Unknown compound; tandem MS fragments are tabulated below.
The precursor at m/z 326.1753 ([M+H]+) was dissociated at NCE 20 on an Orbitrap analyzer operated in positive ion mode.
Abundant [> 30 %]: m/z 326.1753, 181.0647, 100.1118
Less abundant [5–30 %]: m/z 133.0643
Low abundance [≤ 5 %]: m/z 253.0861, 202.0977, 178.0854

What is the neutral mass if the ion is [M+H]+? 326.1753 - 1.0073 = 325.1680 Da.
We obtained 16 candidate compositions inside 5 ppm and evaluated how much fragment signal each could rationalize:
C12H25ClFN5O2 -0.2 ppm, 84%
C11H25FN5O3P +0.4 ppm, 84%
C20H23NO3 +0.7 ppm, 98%
C10H21F2N7O3 +1.9 ppm, 83%
The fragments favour C20H23NO3 (+0.7 ppm; RDBE 10).
Product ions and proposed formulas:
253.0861 C16H13O3+, loss of diethylamine (C4H11N)
181.0647 C13H9O+, loss of C7H15NO2
133.0643 C9H9O+, loss of C11H15NO2
100.1118 C6H14N+, loss of C14H10O3
Which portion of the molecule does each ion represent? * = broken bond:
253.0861 *CCOC(=O)C1c2ccccc2Oc2ccccc21
181.0647 *C1c2ccccc2Oc2ccccc21
100.1118 *CCN(CC)CC
Pretty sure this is CCN(CC)CCOC(=O)C1c2ccccc2Oc2ccccc21 - formula checks out as C20H23NO3.
